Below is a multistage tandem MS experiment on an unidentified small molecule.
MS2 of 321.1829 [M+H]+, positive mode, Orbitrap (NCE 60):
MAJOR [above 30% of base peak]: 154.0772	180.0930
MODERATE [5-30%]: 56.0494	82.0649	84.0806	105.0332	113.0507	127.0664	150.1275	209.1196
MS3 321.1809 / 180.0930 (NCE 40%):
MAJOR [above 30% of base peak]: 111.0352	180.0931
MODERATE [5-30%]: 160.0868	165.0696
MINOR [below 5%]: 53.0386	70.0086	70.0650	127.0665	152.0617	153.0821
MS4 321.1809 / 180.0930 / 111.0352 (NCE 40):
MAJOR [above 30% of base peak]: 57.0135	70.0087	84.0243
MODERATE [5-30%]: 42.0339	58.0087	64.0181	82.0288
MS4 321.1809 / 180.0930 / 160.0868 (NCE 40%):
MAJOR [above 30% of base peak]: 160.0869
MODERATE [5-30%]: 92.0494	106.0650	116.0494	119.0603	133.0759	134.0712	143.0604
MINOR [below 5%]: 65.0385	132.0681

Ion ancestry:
C15H22FN6O+, minus C6H11N3O gives C9H11FN3+, minus C4H7N gives C5H4FN2+
C15H22FN6O+, minus C6H11N3O gives C9H11FN3+, minus FH gives C9H10N3+
Give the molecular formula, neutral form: C15H21FN6O. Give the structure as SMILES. Cc1ncnc(N2CCN(Cc3nc(C(C)C)no3)CC2)c1F.
